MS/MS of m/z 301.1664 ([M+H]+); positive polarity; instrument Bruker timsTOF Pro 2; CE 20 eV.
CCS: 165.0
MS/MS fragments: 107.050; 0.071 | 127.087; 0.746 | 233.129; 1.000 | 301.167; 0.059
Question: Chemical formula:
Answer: C16H20N4O2
Question: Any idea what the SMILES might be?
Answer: O=C(NCCn1ccnc1)N(Cc1ccc(O)cc1)C1CC1
